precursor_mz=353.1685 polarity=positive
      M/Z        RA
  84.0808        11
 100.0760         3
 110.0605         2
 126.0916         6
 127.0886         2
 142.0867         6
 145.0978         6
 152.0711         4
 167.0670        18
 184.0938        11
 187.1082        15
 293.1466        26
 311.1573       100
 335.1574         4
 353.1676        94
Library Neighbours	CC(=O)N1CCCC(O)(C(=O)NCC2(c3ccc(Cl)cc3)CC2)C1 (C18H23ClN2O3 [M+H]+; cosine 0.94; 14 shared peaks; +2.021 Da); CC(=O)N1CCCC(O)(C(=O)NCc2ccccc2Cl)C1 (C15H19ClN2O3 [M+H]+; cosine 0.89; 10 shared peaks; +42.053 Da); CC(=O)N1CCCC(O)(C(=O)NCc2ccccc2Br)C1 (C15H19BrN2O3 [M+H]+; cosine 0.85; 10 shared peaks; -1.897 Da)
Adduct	[M+H]+
Formula	C18H22F2N2O3
Fragments	311.1573 C16H21F2N2O2+, 293.1466 C16H19F2N2O+, 187.1082 C8H15N2O3+, 184.0938 C10H12F2N+, 167.0670 C10H9F2+
Diagnostic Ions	84.0808 = tetrahydropyridinium (piperidine type)
Smiles	CC(=O)N1CCCC(O)(C(=O)NCC2(c3ccc(F)cc3F)CC2)C1
Name	1-acetyl-N-{[1-(2,4-difluorophenyl)cyclopropyl]methyl}-3-hydroxypiperidine-3-carboxamide
Instrument	Bruker timsTOF Pro 2
Collision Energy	20 eV
Ccs	177.4
